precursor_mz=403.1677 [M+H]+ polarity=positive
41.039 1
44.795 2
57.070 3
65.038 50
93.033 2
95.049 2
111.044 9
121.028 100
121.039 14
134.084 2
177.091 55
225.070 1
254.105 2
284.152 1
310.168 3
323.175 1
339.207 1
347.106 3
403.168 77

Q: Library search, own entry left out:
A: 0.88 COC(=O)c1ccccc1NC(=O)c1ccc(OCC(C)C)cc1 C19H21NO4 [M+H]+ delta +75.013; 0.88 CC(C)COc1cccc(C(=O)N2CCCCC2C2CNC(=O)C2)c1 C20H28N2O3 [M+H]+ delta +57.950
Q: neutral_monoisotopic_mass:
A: 402.1613
Q: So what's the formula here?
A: C21H26N2O4S
Q: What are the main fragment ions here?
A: 177.091 C11H13O2+; 121.028 C7H5O2+; 65.038 C5H5+; 57.070 C4H9+
Q: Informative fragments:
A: 57.070 = butyl cation
Q: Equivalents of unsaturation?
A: 10
Q: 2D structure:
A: CCCCOc1ccc(C(=O)Nc2ccc(N3CCCCS3(=O)=O)cc2)cc1
Q: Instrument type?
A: Orbitrap ID-X, MSn scans merged into one pseudo-MS2
Q: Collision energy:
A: merged NCE 20/40/45/60
